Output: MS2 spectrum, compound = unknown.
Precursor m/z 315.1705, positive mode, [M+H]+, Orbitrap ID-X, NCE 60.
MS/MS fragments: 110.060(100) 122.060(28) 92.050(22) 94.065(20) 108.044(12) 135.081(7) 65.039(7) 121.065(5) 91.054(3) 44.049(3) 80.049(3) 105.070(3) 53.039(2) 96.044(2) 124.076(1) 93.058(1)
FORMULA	C18H22N2O3
NAME	3-(3-METHOXYPHENYL)-N-[(2-METHOXYPYRIDIN-3-YL)METHYL]-N-METHYLPROPANAMIDE
SMILES	COc1cccc(CCC(=O)N(C)Cc2cccnc2OC)c1
